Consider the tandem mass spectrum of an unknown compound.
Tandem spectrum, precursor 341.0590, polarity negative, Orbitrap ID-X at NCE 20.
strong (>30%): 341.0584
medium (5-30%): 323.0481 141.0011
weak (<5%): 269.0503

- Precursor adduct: [M-H]-
- Which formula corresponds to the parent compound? C17H14N2O4S
- Compound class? Benzene and substituted derivatives / Sulfanilides
- Elucidated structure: O=C(C=CC#Cc1cccc(NS(=O)(=O)c2ccccc2)c1)NO
- Assigned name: oxamflatin
